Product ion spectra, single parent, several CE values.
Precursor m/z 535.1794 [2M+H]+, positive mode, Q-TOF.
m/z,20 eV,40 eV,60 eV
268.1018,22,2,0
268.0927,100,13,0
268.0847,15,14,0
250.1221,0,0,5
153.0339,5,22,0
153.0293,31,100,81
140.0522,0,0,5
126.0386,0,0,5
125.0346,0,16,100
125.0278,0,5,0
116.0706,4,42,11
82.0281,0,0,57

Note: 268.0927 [C11H14N3O5+] is the top peak at low CE, replaced by 125.0346 [C5H5N2O2+] once the energy is high.
- Key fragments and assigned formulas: 268.0927 C11H14N3O5+, 153.0293 C6H5N2O3+, 125.0346 C5H5N2O2+, 116.0706 C5H10NO2+, 82.0281 C4H4NO+
- What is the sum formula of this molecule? C11H13N3O5
- Tentative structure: O=C(O)CN(C(=O)Cn1ccc(=O)[nH]c1=O)C1CC1
